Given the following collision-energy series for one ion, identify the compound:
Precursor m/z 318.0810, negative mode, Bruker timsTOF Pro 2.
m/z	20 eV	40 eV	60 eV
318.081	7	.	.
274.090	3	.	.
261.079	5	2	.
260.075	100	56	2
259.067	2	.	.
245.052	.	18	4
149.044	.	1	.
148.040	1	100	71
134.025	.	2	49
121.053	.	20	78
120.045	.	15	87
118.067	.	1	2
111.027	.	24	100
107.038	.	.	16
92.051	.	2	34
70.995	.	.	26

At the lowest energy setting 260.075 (C14H14NO2S-) is the base peak; at the highest, 111.027 (C6H7S-) is.
Question: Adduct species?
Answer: [M-H]-
Question: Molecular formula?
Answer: C16H17NO4S
Question: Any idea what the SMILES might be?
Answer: c1(C)cc(C)sc1C(=O)Nc1ccc(OCC(=O)O)cc1C
Question: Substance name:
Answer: 2-[4-(3,5-dimethylthiophene-2-amido)-3-methylphenoxy]acetic acid
